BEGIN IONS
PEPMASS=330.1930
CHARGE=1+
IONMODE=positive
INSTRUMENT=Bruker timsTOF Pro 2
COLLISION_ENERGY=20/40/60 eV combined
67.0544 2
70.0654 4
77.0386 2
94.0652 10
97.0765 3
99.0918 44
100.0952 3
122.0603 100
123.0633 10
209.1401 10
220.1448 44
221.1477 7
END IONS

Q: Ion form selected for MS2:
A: [M+H]+
Q: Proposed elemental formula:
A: C17H23N5O2
Q: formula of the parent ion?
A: C17H24N5O2+
Q: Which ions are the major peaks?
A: 220.1448 C12H18N3O+; 209.1401 C10H17N4O+; 122.0603 C7H8NO+; 99.0918 C5H11N2+; 94.0652 C6H8N+; 70.0654 C4H8N+
Q: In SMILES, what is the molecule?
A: O=C(c1[nH]c(C)cc1C)N1CCN(C)C(c2nc(C3CC3)no2)C1
